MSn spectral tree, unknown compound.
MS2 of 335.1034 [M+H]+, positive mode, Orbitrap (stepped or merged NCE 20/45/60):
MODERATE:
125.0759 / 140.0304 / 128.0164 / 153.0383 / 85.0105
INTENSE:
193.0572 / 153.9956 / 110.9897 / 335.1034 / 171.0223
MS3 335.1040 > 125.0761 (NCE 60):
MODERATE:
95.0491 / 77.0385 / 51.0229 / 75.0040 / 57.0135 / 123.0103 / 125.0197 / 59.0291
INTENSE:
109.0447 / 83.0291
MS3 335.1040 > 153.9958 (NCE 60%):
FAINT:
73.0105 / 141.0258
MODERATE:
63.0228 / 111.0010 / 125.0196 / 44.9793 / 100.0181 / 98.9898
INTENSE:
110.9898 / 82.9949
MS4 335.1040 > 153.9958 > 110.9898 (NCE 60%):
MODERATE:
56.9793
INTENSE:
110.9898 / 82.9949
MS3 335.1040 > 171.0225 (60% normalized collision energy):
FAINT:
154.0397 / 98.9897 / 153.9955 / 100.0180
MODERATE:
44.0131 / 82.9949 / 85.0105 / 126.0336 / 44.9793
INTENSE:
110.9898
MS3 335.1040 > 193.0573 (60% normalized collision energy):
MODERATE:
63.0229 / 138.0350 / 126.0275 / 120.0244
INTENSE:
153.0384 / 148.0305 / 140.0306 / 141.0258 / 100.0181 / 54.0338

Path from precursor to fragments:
C14H18F3N2O2S+ -(C6H8F2N2O2S)-> C8H10F+
C14H18F3N2O2S+ -(C8H14F3N)-> C6H4NO2S+ -(CHNO)-> C5H3OS+
C14H18F3N2O2S+ -(C8H11F3)-> C6H7N2O2S+
FORMULA	C14H17F3N2O2S
SMILES	NC(=O)c1ccc(C(=O)NCC2CCC(C(F)(F)F)CC2)s1
